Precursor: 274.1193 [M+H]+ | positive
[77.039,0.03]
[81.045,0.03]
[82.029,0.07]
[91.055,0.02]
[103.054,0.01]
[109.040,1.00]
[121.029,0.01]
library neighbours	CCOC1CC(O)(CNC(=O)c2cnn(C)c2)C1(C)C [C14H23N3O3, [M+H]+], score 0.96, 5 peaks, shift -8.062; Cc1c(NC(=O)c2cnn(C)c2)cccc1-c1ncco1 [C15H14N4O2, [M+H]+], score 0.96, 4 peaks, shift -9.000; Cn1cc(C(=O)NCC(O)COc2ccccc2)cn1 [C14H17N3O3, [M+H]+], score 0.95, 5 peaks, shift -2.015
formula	C14H15N3O3
smiles	Cn1cc(C(=O)NCC2COc3ccccc3O2)cn1
instrument	Bruker timsTOF Pro 2
collision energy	60 eV
ccs	162.1
